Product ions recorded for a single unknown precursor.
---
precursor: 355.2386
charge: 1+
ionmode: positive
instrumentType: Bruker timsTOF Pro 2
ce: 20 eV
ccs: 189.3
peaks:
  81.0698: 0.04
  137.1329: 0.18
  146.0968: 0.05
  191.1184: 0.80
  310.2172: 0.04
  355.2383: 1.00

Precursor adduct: [M+H]+. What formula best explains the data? C22H30N2O2. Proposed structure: NC(=O)C1(c2ccccc2)CCN(C(=O)C2CCCC3CCCCC32)C1.
